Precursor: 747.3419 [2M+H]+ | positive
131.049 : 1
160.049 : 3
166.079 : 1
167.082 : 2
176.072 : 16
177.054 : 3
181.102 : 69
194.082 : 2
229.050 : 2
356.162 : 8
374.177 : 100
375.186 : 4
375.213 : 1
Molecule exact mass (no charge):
373.1678
Proposed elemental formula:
C24H23NO3
Peak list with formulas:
374.177 C24H24NO3+, 356.162 C24H22NO2+, 181.102 C14H13+, 177.054 C10H9O3+, 176.072 C10H10NO2+
Suggested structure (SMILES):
O=C(CCc1ccccc1C(=O)O)NC(Cc1ccccc1)c1ccccc1
Which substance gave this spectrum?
2-{2-[(1,2-diphenylethyl)carbamoyl]ethyl}benzoic acid
Which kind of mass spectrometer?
Bruker timsTOF Pro 2
CE:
stepped 20/40/60 eV
Collision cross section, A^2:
262.7
